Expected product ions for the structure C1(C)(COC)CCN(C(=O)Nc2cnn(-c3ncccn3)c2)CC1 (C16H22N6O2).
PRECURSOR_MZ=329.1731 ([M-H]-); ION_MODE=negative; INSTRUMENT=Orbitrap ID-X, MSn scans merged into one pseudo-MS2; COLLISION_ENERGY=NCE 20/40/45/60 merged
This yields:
30-100% at m/z 159.031 / 329.173.
5-30% at m/z 186.042 / 132.020.
0-5% at m/z 104.025 / 302.162 / 131.036 / 77.014.
